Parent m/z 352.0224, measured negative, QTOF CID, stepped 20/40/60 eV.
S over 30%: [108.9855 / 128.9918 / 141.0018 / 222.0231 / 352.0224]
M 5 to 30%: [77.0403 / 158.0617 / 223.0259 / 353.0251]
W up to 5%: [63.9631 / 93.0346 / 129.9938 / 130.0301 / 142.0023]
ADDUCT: [M-H]-
FORMULA: C16H13ClFNO3S
SMILES: O=C(NC1CCS(=O)(=O)c2ccccc21)c1ccc(Cl)cc1F
